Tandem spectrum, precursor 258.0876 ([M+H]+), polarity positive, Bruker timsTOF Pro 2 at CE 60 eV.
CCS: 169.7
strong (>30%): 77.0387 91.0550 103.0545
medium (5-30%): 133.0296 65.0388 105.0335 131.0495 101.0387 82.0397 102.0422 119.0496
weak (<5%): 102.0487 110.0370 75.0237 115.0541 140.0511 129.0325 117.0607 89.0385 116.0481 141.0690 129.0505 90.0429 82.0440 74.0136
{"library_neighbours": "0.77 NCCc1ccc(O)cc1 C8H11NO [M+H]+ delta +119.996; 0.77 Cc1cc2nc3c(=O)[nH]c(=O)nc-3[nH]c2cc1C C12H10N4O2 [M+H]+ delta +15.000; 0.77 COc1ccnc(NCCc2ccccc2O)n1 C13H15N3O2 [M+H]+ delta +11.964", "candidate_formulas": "C13H11N3O3 (+1.1 ppm), C11H13F2N3S (+1.9 ppm), C8H14F3N3OS (-2.5 ppm); 22 CHNOPSFCl formulas within 10 ppm", "formula": "C13H11N3O3", "precursor_ion": "C13H12N3O3+", "diagnostic_ions": "105.0335 = benzoyl; 91.0550 = benzyl/tropylium; 77.0387 = phenyl", "smiles": "O=C1OC(C(=O)Nc2cn[nH]c2)Cc2ccccc21"}
